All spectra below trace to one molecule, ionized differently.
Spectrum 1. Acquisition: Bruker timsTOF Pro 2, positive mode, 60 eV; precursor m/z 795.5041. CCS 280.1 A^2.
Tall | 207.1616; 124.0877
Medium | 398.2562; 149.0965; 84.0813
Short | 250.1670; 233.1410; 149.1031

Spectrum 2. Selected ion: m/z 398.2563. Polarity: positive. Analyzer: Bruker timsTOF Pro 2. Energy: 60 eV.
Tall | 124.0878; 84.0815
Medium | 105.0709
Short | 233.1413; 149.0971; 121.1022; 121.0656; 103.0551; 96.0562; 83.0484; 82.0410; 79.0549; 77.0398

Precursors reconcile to 397.2484 from 795.5041 as [2M+H]+; 397.2490 from 398.2563 as [M+H]+.
1. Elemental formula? C22H31N5O2
2. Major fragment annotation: from the [2M+H]+ precursor, 398.2562 C22H32N5O2+, 207.1616 C11H19N4+, 149.0965 C10H13O+, 124.0877 C6H10N3+, 84.0813 C5H10N+
3. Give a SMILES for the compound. CCOc1cc(C)ccc1CNC(=O)N1CCCCC1c1nnc2n1CCCC2
